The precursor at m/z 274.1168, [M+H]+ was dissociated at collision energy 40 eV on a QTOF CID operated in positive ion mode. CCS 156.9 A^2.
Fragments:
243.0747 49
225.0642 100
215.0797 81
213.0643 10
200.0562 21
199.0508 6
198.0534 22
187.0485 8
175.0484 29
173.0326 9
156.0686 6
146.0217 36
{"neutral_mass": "273.1089", "precursor_ion": "C12H15F3N3O+", "fragments": "243.0747 C11H10F3N2O+; 225.0642 C11H8F3N2+; 215.0797 C10H10F3N2+; 213.0643 C10H8F3N2+; 200.0562 C9H7F3N2+; 198.0534 C10H7F3N+; 175.0484 C7H6F3N2+; 146.0217 C6H3F3N+", "neutral_losses": "CH5N (methylamine) to 243.0747", "formula": "C12H14F3N3O", "rdbe": "6", "groups": "amide; pyridine; pyrrolidine; trifluoromethyl", "smiles": "CNC(=O)C1CCN(c2cc(C(F)(F)F)ccn2)C1"}
